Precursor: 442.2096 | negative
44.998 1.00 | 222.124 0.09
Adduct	[M+HCOO]-
Formula	C21H27N5O3
Smiles	CC(CNC(=O)N1CCC(NC(=O)C2CC2)CC1)c1nc(-c2ccccc2)no1
Name	4-cyclopropaneamido-N-[2-(3-phenyl-1,2,4-oxadiazol-5-yl)propyl]piperidine-1-carboxamide
Instrument	Orbitrap ID-X
Collision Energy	NCE 15%
